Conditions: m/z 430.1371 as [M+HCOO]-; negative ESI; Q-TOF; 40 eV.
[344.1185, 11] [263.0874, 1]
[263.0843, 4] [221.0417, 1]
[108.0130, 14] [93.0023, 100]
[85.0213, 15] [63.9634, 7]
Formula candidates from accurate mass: C16H21F2N5O2S (+1.3 ppm), C16H18F3N5O3 (+7.1 ppm), C10H19F3N9O2P (+9.7 ppm); 105 CHNOPSFCl formulas within 10 ppm
What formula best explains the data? C16H21F2N5O2S
Fragment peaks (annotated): 344.1185 C16H18N5O2S-; 93.0023 C2H5O2S-; 63.9634 O2S-
RDBE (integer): 8
What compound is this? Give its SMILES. CCS(=O)(=O)N1CCc2c(cccc2NCc2ncnn2CC(F)F)C1
